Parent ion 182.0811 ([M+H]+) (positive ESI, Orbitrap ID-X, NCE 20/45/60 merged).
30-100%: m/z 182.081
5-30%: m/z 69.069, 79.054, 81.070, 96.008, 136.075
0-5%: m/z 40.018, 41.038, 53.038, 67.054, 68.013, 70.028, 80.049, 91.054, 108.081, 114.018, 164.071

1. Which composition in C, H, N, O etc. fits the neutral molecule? C9H11NO3
2. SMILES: O=C(O)c1coc(C2CCCC2)n1
